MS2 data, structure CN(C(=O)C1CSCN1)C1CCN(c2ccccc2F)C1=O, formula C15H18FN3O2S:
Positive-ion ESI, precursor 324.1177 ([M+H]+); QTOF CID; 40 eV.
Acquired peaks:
77.0391 <2> "C6H5+"; 88.0226 <29> "C3H6NS+"; 122.0405 <4> "C7H5FN+"; 124.0564 <100> "C7H7FN+"; 191.0988 <8> "C11H12FN2+"; 193.1147 <5> "C11H14FN2+"; 209.1095 <7> "C11H14FN2O+"; 221.1096 <4>
CCS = 173.3
